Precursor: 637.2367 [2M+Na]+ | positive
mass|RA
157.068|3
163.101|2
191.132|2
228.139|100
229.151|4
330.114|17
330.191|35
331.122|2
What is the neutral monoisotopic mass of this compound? 307.1242. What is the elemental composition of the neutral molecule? C16H21NO3S. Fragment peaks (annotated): 330.114 C16H21NNaO3S+. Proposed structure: CC(CS(C)(=O)=O)N(C)C(=O)c1ccc2c(c1)CCC=C2. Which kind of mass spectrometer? Bruker timsTOF Pro 2. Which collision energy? 60 eV. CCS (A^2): 245.2.
